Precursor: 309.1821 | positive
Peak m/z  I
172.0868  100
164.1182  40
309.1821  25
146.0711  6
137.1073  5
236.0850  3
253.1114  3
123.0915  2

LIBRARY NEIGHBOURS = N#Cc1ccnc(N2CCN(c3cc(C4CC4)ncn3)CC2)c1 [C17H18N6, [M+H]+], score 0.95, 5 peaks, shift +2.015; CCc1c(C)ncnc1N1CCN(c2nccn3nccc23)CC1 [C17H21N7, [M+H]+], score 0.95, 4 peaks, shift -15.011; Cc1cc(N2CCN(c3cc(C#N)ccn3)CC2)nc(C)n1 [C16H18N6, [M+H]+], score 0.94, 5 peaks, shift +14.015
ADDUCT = [M+H]+
CANDIDATE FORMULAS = C13H25FN2O5 (+0.2 ppm), C17H20N6 (-0.4 ppm), C19H23F3 (-1.2 ppm); 13 CHNOPSFCl formulas within 5 ppm
FORMULA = C17H20N6
PRECURSOR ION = C17H21N6+
FRAGMENTS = 172.0868 C10H10N3+; 164.1182 C9H14N3+; 146.0711 C8H8N3+
RDBE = 11
GROUPS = nitrile, pyridine, piperazine, pyrimidine
SMILES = CCc1cc(N2CCN(c3cc(C#N)ccn3)CC2)nc(C)n1
INSTRUMENT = Orbitrap ID-X
COLLISION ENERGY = NCE 45
